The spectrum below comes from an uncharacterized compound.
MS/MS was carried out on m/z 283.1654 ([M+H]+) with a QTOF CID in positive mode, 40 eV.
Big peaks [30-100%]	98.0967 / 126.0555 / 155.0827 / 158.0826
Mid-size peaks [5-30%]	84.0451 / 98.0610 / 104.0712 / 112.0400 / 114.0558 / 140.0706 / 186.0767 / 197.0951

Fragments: 186.0767 C8H12NO4+, 158.0826 C7H12NO3+, 155.0827 C7H11N2O2+, 126.0555 C6H8NO2+, 98.0967 C6H12N+
Formula: C14H22N2O4
Groups: carboxylic acid, amide, lactam
Smiles: CN(CCC(=O)O)C(=O)C1CC(=O)N(C2CCCC2)C1
